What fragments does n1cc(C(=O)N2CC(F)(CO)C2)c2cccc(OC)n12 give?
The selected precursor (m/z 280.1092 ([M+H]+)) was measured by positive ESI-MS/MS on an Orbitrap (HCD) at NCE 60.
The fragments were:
mass=59.029;height=5 [C3H4F+]
mass=92.049;height=7
mass=119.060;height=46 [C7H7N2+]
mass=132.031;height=42 [C7H4N2O+]
mass=147.055;height=39 [C8H7N2O+]
mass=160.026;height=100 [C8H4N2O2+]
mass=175.050;height=93 [C9H7N2O2+]
mass=178.037;height=9
